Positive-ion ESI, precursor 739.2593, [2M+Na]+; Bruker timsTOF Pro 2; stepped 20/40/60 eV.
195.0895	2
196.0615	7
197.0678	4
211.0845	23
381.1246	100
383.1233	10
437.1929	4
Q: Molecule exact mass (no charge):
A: 358.1351
Q: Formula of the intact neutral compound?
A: C19H22N2O3S
Q: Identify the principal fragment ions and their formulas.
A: 381.1246 C19H22N2NaO3S+, 211.0845 C11H12N2NaO+, 197.0678 C10H10N2NaO+
Q: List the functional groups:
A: amide, aniline nitrogen, sulfonamide, benzene ring
Q: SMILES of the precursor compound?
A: C(C)(=O)Nc1cccc2c1N(S(=O)(=O)c1ccc(CC)cc1)CCC2
